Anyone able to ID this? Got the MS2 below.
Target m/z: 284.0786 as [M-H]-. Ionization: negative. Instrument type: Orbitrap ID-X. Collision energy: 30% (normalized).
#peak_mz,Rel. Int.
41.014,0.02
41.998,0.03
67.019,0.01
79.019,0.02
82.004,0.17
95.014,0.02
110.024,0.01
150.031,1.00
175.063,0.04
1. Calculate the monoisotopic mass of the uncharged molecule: 285.0862
2. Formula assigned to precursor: C13H10N5O3-
3. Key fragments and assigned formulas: 150.031 C6H4N3O2-, 82.004 C2N3O-
4. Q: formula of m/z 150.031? C6H4N3O2-
5. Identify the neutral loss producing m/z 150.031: C7H6N2O
6. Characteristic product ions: 41.998 = cyanate
7. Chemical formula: C13H11N5O3
8. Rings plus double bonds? 11
9. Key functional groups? urea, pyridine, furan
10. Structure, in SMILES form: O=C(NCc1ccccn1)Nc1nnc(-c2ccco2)o1
